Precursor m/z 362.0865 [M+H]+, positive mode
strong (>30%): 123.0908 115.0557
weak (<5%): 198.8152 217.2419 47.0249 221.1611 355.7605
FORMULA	C17H20BrN3O
FRAGMENTS	123.0908 C7H11N2+; 115.0557 C9H7+
SMILES	Cc1nn(C)c(C)c1CNCC1=Cc2cc(Br)ccc2OC1
INSTRUMENT	Bruker timsTOF Pro 2
COLLISION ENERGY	60 eV
CCS	170.9
